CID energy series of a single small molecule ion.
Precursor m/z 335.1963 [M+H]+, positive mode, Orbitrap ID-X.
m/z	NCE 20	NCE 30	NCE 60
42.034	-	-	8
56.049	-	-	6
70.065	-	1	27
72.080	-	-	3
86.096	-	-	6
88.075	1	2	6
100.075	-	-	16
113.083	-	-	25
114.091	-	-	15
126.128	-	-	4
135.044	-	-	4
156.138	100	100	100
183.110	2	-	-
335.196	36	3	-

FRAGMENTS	156.138 C9H18NO+; 114.091 C6H12NO+; 113.083 C6H11NO+; 100.075 C5H10NO+; 70.065 C4H8N+
FORMULA	C18H26N2O4
SMILES	CC(C)C1CN(C(C)C(=O)NCc2ccc(C(=O)O)cc2)CCO1
